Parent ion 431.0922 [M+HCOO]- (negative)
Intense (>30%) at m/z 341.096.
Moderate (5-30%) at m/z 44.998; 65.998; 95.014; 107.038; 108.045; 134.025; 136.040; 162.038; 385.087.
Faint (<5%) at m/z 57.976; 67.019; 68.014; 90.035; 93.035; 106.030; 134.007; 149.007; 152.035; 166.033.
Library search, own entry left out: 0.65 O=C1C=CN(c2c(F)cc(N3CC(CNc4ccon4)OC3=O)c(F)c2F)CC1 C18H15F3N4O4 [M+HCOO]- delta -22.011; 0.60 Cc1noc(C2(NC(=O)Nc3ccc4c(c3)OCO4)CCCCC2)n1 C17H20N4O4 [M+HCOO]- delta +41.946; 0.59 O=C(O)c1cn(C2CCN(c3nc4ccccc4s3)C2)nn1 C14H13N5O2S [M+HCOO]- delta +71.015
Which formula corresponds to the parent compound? C19H18N2O5S
Main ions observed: 385.087 C19H17N2O5S-, 341.096 C18H17N2O3S-, 162.038 C9H8NS-, 136.040 C7H6NO2-, 134.025 C7H4NO2-, 108.045 C6H6NO-, 65.998 C3NO-, 44.998 CHO2-
Losses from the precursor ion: CH2O2 (formic acid from the adduct) to 385.087
Predicted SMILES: CSc1ccccc1C(=O)NCC1CN(c2ccc3c(c2)OCO3)C(=O)O1
Instrument: Orbitrap ID-X, MSn scans merged into one pseudo-MS2
Which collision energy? merged NCE 15/20/40/60
